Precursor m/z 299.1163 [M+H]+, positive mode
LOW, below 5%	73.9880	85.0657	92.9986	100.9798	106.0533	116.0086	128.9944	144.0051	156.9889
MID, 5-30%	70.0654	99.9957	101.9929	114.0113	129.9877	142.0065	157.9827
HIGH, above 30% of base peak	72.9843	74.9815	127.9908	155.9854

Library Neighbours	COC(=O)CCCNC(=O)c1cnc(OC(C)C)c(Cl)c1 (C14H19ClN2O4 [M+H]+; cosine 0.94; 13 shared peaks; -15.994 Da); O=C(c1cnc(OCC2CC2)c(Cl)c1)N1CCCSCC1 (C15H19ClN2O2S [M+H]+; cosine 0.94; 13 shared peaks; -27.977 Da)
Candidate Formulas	C14H19ClN2O3 (+2.0 ppm), C10H23N2O4PS (-8.7 ppm), C7H15F5N4O3 (+8.7 ppm); 38 CHNOPSFCl formulas within 10 ppm
Formula	C14H19ClN2O3
Precursor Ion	C14H20ClN2O3+
Groups	amide, methoxy, pyridine, aryl chloride
Smiles	COCC1CCN1C(=O)c1cnc(OC(C)C)c(Cl)c1
Instrument	Bruker timsTOF Pro 2
Collision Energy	60 eV
Ccs	172.0
